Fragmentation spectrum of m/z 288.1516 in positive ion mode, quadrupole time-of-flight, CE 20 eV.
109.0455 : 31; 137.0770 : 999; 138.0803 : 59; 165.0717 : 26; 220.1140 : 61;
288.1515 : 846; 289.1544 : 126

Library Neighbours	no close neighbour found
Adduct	[M+H]+
Neutral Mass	287.1434
Formula	C16H18FN3O
Smiles	c1nccn1C1CN(C(=O)C(C)(C)c2ccccc2F)C1
